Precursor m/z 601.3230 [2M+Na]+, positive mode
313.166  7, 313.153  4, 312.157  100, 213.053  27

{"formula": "C17H23NO3", "fragments": "312.157 C17H23NNaO3+; 213.053 C11H10NaO3+", "smiles": "CC(CC(=O)NC1CCCCC1)(C(=O)O)c1ccccc1", "instrument": "Bruker timsTOF Pro 2", "collision_energy": "40 eV", "ccs": "249.4"}
